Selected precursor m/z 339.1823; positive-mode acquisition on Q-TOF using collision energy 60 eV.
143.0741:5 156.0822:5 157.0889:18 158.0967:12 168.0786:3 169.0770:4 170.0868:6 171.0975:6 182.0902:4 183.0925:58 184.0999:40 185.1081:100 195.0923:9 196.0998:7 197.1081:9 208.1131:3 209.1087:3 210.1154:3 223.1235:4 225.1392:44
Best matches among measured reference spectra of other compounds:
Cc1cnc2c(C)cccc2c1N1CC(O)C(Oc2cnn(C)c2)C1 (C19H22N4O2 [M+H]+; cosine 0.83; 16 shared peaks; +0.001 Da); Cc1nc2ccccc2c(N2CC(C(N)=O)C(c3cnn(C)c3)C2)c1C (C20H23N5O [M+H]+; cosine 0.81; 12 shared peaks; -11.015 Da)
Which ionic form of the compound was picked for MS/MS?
[M+H]+
What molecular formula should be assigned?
C19H22N4O2
Predicted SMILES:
Cc1nc2ccccc2c(N2CC(O)C(Oc3cnn(C)c3)C2)c1C
